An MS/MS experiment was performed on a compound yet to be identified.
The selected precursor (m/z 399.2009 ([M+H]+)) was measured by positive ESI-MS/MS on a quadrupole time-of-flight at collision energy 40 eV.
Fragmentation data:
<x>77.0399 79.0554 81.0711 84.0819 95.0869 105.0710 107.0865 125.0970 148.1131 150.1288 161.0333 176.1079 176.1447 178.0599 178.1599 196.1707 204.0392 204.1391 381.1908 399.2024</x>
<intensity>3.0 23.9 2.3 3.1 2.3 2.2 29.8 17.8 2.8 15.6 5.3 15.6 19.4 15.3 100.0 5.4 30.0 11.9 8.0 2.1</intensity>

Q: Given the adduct [M+H]+, what is the neutral mass? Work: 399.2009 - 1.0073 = 398.1936 Da.
Accurate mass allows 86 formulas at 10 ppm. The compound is C19H25F3N4O2 (+1.7 ppm, 8 rings plus double bonds).
So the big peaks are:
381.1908 C19H24F3N4O+, loss of water (H2O)
204.0392 C7H5F3N3O+, loss of C12H21NO
196.1707 C12H22NO+, loss of C7H4F3N3O
178.0599 C6H7F3N3+, loss of C13H19NO2
161.0333 C6H4F3N2+, loss of C13H22N2O2
125.0970 C8H13O+, loss of C11H13F3N4O
84.0819 C5H10N+, loss of C14H16F3N3O2
With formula C19H25F3N4O2, the structure that explains the spectrum is CC1(C)CN(C(=O)NCc2nccc(C(F)(F)F)n2)CC2(CC3CCC2C3)O1.
